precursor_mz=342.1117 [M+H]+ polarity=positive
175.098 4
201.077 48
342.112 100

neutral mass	341.1043
formula	C17H16ClN5O
fragments	201.077 C10H9N4O+, 175.098 C9H11N4+
smiles	n1(-c2cc(CNC(=O)NCc3cccc(Cl)c3)ccn2)ccnc1
instrument	Orbitrap ID-X
collision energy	NCE 20%
